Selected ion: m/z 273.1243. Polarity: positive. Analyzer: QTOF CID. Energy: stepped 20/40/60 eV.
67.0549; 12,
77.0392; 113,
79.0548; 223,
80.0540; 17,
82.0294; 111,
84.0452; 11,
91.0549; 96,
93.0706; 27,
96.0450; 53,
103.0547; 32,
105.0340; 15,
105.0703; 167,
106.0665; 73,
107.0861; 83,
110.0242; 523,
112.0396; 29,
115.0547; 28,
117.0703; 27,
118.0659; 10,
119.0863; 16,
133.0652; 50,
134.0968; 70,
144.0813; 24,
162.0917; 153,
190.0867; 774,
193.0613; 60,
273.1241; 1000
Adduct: [M+H]+
Candidate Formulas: C15H16N2O3 (+3.4 ppm), C13H18F2N2S (+4.2 ppm), C9H17N6O2P (+7.2 ppm), C8H13FN8O2 (+9.1 ppm), C15H19ClF2 (+9.9 ppm); 28 CHNOPSFCl formulas within 10 ppm
Formula: C15H16N2O3
Smiles: Cc1cc(CN2C(=O)C3C4C=CC(CC4)C3C2=O)no1
